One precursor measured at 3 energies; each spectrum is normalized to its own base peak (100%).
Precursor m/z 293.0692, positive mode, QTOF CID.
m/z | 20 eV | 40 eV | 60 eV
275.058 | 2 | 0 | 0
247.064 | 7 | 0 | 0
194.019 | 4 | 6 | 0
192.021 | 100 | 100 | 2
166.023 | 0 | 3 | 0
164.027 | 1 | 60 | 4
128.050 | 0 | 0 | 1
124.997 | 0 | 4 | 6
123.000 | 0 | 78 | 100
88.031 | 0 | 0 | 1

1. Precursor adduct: [M+H]+
2. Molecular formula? C14H13ClN2O3
3. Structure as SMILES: Cn1c(C(=O)NC2(C(=O)O)CC2)c(Cl)c2ccccc21
